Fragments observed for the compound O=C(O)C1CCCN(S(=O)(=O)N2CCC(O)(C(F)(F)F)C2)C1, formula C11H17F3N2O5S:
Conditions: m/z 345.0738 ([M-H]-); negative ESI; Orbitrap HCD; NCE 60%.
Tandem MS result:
strong (>30%): 63.9621 [O2S-] 64.9699 [HO2S-] 68.9954 [CF3-] 110.0610 [C6H8NO-] 128.0716 [C6H10NO2-] 148.0438 [C5H10NO2S-]
medium (5-30%): 80.9649 190.0183 [C6H8NO4S-]
